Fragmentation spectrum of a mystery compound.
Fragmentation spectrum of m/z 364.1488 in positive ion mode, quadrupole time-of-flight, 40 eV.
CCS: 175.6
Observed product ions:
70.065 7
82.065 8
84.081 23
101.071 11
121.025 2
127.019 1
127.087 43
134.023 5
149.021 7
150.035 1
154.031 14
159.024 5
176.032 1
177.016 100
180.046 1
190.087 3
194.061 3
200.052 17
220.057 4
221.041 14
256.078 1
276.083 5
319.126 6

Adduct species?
[M+H]+
From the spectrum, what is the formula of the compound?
C15H20F3N3O4
Substructure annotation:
amide; tertiary amine; morpholine; furan; trifluoromethyl
Assigned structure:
Cc1cc(C(=O)N2CCOC(CN(C)CC(N)=O)C2)c(C(F)(F)F)o1
